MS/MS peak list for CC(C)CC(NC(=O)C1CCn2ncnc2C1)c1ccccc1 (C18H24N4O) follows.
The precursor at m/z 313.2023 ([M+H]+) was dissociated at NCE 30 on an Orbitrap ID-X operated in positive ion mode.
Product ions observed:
91.0541; 100 = C7H7+
105.0697; 68 = C8H9+
122.0712; 4 = C6H8N3+
147.1168; 7 = C11H15+
167.0927; 38 = C7H11N4O+
313.2027; 10 = C18H25N4O+
